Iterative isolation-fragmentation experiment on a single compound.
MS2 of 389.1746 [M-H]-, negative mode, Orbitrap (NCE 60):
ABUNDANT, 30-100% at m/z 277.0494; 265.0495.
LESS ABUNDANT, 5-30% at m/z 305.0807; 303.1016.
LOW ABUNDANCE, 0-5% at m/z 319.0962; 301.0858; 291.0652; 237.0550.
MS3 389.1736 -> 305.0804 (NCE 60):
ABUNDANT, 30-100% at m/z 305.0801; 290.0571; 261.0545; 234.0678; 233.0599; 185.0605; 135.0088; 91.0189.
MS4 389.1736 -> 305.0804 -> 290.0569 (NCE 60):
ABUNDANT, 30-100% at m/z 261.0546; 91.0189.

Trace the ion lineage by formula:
C25H25O4- -(C6H12)-> C19H13O4- -(CH3)-> C18H10O4-
- Formula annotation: C25H26O4
- Chemical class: Isoflavonoids / Isoflav-2-enes
- NPClassifier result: Shikimates and Phenylpropanoids > Isoflavonoids > Isoflavones
- Name: Corylifol A
- Give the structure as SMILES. CC(C)=CCCC(C)=CCc1cc(-c2coc3cc(O)ccc3c2=O)ccc1O
